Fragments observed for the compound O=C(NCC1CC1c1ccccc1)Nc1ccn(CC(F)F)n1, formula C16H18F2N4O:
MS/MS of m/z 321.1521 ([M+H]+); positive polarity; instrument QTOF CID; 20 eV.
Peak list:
abundant at m/z 131.0858 [C10H11+] / 174.0477 [C6H6F2N3O+] / 321.1526 [C16H19F2N4O+].
less abundant at m/z 148.1122 [C10H14N+] / 191.0741 [C6H9F2N4O+] / 203.0741 [C7H9F2N4O+].
low abundance at m/z 91.0546 [C7H7+] / 148.0685 [C5H8F2N3+].
Collision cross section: 171.3
